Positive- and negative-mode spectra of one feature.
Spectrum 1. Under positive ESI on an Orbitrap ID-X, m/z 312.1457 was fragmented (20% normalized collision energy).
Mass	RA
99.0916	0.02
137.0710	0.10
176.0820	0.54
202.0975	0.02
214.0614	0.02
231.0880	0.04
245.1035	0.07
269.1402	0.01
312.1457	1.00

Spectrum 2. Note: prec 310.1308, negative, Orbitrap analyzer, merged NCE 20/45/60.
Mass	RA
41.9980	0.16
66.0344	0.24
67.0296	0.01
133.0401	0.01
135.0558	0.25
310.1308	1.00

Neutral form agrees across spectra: 311.1384 from 312.1457 as [M+H]+, 311.1381 from 310.1308 as [M-H]-.
Q: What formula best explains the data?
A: C16H17N5O2
Q: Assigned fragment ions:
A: from the [M+H]+ precursor, 176.0820 C9H10N3O+; 137.0710 C7H9N2O+
Q: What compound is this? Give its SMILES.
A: O=C(Nc1cnc(CC2CC2)nc1)c1cc(=O)[nH]c(C2CC2)n1
